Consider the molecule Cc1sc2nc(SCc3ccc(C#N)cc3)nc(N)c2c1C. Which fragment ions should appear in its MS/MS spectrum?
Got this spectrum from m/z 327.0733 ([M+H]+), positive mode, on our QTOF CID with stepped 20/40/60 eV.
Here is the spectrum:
[327.075  100, 211.024  57, 152.041  41, 153.049  26, 116.050  20, 137.018  16, 151.033  16, 119.061  9, 89.039  6, 210.016  3, 178.044  3]
Ion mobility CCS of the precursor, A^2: 179.3
